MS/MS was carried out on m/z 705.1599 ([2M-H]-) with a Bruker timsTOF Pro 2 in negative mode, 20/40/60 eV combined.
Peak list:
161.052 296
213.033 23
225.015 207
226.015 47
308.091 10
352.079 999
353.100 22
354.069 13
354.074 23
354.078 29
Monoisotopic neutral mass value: 353.0846
Composition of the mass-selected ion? C30H31F2N6O8S2-
Assigned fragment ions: 161.052 C9H6FN2-
Candidate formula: C15H16FN3O4S
What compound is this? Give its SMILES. O=C(O)C1CCCCN1S(=O)(=O)c1cnn(-c2ccccc2F)c1
Putative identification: 1-{[1-(2-fluorophenyl)-1H-pyrazol-4-yl]sulfonyl}piperidine-2-carboxylic acid
